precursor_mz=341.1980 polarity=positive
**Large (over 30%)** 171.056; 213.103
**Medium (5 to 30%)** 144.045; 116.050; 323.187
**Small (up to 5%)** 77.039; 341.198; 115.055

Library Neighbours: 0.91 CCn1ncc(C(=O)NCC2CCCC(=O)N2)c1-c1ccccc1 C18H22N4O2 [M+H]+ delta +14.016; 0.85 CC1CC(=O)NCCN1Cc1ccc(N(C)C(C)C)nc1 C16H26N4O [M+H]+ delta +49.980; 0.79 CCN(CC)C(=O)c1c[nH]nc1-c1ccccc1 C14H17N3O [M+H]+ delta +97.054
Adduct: [M+H]+
Candidate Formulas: C19H24N4O2 (+2.3 ppm), C17H29N2O3P (-2.5 ppm), C13H26F2N4O4 (-4.4 ppm), C14H24F4N4O (+6.2 ppm), C18H28O6 (+6.3 ppm); 37 CHNOPSFCl formulas within 10 ppm
Formula: C19H24N4O2
Fragments: 323.187 C19H23N4O+, 213.103 C13H13N2O+, 171.056 C10H7N2O+, 77.039 C6H5+
Neutral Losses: H2O (water) to 323.187
Diagnostic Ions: 77.039 = phenyl
Rdbe: 10
Smiles: CC(C)n1ncc(C(=O)NCC2CCCC(=O)N2)c1-c1ccccc1
Instrument: Bruker timsTOF Pro 2
Collision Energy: stepped 20/40/60 eV
Ccs: 188.7
